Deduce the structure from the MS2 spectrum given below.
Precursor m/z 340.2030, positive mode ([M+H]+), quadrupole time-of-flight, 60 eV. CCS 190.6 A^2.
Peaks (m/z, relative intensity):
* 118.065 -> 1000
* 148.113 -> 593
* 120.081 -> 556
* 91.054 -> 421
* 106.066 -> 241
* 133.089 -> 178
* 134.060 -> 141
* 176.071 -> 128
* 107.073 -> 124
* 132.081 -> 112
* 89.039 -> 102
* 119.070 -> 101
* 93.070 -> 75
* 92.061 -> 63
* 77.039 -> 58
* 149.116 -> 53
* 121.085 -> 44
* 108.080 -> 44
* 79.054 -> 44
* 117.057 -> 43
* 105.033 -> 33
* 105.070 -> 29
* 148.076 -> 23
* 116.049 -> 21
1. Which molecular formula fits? C20H25N3O2
2. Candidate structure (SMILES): CCN(C)c1ccccc1CNC(=O)c1ccc(CNC(C)=O)cc1
3. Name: 4-(acetamidomethyl)-N-({2-[ethyl(methyl)amino]phenyl}methyl)benzamide
